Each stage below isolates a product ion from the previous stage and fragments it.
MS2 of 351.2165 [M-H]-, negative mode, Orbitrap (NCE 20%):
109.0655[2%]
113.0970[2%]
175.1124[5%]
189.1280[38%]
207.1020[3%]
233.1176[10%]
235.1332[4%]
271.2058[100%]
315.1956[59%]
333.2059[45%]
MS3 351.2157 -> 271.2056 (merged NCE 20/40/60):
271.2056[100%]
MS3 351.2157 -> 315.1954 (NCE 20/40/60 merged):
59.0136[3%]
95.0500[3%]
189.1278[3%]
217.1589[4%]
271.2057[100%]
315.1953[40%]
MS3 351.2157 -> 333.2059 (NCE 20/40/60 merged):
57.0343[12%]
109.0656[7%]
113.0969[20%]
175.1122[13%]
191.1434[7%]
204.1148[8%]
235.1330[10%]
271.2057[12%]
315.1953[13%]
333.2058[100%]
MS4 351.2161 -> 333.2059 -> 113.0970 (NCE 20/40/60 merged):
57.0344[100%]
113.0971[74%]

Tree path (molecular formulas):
C20H31O5- -(CH4O4)-> C19H27O-
C20H31O5- -(H4O2)-> C20H27O3-
C20H31O5- -(H2O)-> C20H29O4- -(C13H16O3)-> C7H13O-
{"formula": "C20H32O5", "name": "Prostaglandin E2", "smiles": "CCCCCC(O)C=CC1C(O)CC(=O)C1CC=CCCCC(=O)O", "reported_from": "Larix sibirica, Populus candicans, Populus balsamifera and others"}
